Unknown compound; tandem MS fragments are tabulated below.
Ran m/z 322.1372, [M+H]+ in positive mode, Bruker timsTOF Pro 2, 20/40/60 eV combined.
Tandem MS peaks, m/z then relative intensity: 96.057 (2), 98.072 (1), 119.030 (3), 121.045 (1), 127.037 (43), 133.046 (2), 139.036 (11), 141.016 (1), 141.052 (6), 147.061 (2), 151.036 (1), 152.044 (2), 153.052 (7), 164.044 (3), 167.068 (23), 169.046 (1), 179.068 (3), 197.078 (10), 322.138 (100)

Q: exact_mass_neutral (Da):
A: 321.1289
Q: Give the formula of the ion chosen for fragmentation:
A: C16H18F2N3O2+
Q: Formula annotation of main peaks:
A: 167.068 C10H9F2+; 139.036 C8H5F2+; 127.037 C7H5F2+
Q: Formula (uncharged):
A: C16H17F2N3O2
Q: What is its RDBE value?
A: 9
Q: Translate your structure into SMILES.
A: Cn1cc(NC(=O)C2(c3ccc(F)cc3F)CCOCC2)cn1
Q: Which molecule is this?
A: 4-(2,4-difluorophenyl)-N-(1-methyl-1H-pyrazol-4-yl)oxane-4-carboxamide
